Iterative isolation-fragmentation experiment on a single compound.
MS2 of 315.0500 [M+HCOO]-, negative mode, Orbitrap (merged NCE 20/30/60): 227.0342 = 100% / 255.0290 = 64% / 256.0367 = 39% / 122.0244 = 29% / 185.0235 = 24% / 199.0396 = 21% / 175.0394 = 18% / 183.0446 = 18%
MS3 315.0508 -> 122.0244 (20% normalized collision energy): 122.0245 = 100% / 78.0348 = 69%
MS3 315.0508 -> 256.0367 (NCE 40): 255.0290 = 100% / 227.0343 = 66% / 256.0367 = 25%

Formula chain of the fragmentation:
C16H11O7- -(C2H3O2)-> C14H8O5-
Question: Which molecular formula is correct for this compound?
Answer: C15H10O5
Question: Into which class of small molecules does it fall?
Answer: Anthraquinones
Question: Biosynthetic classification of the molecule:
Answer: Polyketides > Polycyclic aromatic polyketides
Question: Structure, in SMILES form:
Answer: Cc1cc(O)c2c(c1)C(=O)c1cc(O)cc(O)c1C2=O
Question: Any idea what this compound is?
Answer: emodin
